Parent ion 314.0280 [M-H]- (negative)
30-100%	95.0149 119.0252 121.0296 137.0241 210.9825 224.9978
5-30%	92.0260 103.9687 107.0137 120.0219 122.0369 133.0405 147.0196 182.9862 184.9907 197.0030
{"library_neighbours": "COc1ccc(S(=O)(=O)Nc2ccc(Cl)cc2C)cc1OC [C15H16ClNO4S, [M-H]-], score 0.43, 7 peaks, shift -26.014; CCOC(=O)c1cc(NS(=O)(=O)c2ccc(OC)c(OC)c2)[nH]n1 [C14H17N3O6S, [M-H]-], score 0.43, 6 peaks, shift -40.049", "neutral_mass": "315.0347", "candidate_formulas": "C11H13N3O4S2 (+1.7 ppm), C15H9NO7 (-8.3 ppm), C11H5F4N5O2 (-8.4 ppm); 73 CHNOPSFCl formulas within 10 ppm", "formula": "C11H13N3O4S2", "fragments": "184.9907 C7H5O4S-; 121.0296 C7H5O2-", "smiles": "COc1ccc(S(=O)(=O)Nc2nnc(C)s2)cc1OC", "instrument": "Bruker timsTOF Pro 2", "collision_energy": "60 eV", "ccs": "170.1"}
